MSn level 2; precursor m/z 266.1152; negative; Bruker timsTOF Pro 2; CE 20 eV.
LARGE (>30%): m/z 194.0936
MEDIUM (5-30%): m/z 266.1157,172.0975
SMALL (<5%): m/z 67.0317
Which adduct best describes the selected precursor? [M-H]-. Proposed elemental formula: C12H17N3O4. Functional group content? carboxylic acid; amide; pyrazole. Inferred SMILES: O=C(O)CCN(CC1CCCO1)C(=O)c1cn[nH]c1.
